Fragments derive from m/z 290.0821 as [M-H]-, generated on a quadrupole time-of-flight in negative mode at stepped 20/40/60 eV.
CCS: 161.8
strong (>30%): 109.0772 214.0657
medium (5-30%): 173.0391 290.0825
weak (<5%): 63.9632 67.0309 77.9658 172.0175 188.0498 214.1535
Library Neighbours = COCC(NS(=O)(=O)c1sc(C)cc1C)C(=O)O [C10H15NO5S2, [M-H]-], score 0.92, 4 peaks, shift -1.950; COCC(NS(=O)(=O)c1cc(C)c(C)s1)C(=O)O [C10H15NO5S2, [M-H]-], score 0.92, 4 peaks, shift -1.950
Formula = C10H17N3O5S
Smiles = COCC(NS(=O)(=O)c1cnn(C(C)C)c1)C(=O)O
Name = 3-methoxy-2-[1-(propan-2-yl)-1H-pyrazole-4-sulfonamido]propanoic acid
